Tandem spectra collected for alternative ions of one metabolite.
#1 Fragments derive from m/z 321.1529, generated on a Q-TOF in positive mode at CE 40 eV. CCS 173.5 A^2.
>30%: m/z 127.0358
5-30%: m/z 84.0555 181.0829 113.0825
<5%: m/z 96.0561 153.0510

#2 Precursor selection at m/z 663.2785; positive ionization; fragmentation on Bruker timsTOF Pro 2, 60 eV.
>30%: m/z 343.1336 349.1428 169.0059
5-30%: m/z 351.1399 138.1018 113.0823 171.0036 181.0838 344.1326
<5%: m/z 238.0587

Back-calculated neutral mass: 320.1456 from 321.1529 as [M+H]+, 320.1446 from 663.2785 as [2M+Na]+.
FORMULA	C16H18F2N4O
FRAGMENTS	from the [2M+Na]+ precursor, 343.1336 C16H18F2N4NaO+; 169.0059 C9H3FNaO+; 113.0823 C4H9N4+
SMILES	Cn1cnnc1CNC(=O)C1(c2ccc(F)cc2F)CCCC1
